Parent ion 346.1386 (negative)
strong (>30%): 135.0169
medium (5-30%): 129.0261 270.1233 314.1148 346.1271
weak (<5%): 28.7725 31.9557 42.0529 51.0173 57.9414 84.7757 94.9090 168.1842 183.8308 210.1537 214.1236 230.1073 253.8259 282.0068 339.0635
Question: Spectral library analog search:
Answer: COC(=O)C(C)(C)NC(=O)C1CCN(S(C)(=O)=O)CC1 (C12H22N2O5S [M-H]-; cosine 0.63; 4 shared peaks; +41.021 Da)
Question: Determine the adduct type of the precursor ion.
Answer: [M-H]-
Question: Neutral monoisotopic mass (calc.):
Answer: 347.1457
Question: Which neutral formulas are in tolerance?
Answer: C15H20F3N3O3 (+0.6 ppm), C14H25ClF3NO3 (-4.7 ppm), C11H24F3N5S2 (+9.7 ppm); 62 CHNOPSFCl formulas within 10 ppm
Question: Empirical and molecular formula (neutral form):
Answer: C15H20F3N3O3
Question: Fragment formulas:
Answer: 314.1148 C14H15F3N3O2-, 270.1233 C13H15F3N3-, 135.0169 C4H2F3N2-, 129.0261 C5H3F2N2-
Question: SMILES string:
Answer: COC(=O)C1(NC(=O)Cn2ccc(C(F)(F)F)n2)CCC(C)CC1
Question: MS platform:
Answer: Bruker timsTOF Pro 2
Question: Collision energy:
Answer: 20/40/60 eV combined
Question: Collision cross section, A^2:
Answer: 187.3
